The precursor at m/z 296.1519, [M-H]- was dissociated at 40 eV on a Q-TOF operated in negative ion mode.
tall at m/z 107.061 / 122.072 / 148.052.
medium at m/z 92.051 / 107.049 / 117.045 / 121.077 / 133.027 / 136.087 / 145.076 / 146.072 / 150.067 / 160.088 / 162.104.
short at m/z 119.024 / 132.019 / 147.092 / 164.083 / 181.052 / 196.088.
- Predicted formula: C16H19N5O
- What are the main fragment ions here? 162.104 C9H12N3-; 160.088 C9H10N3-; 148.052 C7H6N3O-; 133.027 C6H3N3O-; 122.072 C6H8N3-; 117.045 C7H5N2-; 107.061 C6H7N2-; 92.051 C6H6N-
- Canonical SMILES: c1cccc(CN(C(=O)Nc2cnc(CC)nc2)C2CC2)n1
